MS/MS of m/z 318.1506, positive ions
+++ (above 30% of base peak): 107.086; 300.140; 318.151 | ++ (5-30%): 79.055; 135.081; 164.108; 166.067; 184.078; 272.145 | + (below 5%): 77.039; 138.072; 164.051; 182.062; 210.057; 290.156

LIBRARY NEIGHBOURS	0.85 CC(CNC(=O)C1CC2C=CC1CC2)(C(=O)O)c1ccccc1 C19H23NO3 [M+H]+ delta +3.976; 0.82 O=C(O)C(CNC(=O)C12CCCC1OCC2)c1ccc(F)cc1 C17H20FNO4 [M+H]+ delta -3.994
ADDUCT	[M+H]+
FORMULA	C18H20FNO3
FRAGMENTS	300.140 C18H19FNO2+, 184.078 C9H11FNO2+, 107.086 C8H11+
SMILES	O=C(O)C(CNC(=O)C1CC2C=CC1CC2)c1ccc(F)cc1
INSTRUMENT	Bruker timsTOF Pro 2
COLLISION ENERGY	20 eV
CCS	172.3
